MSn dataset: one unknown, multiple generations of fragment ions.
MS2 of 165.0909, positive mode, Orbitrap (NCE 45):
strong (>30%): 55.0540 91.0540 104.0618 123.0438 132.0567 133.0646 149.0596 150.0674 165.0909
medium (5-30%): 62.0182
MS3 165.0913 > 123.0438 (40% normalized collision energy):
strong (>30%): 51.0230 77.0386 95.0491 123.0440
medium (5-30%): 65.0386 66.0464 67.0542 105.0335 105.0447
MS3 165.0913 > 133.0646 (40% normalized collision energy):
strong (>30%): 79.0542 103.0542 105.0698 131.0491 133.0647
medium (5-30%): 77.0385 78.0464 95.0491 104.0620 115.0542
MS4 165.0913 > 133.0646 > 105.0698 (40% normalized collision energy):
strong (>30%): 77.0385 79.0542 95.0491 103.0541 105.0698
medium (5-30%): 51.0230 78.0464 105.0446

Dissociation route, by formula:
C10H13O2+ -(C3H6)-> C7H7O2+
C10H13O2+ -(CH4O)-> C9H9O+ -(CO)-> C8H9+
Adduct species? [M+H]+
Write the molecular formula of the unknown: C10H12O2
Give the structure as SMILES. CC(C)c1cccc(O)c(=O)c1
Chemical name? hinokitiol
